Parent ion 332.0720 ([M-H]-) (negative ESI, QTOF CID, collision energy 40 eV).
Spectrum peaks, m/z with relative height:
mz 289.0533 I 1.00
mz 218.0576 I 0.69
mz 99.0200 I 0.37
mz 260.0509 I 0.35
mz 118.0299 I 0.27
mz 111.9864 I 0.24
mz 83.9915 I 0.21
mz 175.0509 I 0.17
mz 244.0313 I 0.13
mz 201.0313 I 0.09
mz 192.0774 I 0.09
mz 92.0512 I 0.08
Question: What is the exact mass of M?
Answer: 333.0783
Question: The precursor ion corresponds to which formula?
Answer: C15H14N3O4S-
Question: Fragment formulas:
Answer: 218.0576 C10H8N3O3-; 118.0299 C7H4NO-; 99.0200 C3H3N2O2-
Question: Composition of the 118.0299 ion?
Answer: C7H4NO-
Question: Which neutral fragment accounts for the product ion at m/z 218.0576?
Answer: C5H6OS
Question: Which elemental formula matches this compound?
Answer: C15H15N3O4S
Question: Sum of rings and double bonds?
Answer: 10
Question: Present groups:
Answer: amide; thioether; benzene ring; furan
Question: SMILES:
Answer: CSc1ccc(C(=O)Nc2ccc(C(=O)NCC(N)=O)cc2)o1
Question: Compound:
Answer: N-{4-[(carbamoylmethyl)carbamoyl]phenyl}-5-(methylsulfanyl)furan-2-carboxamide
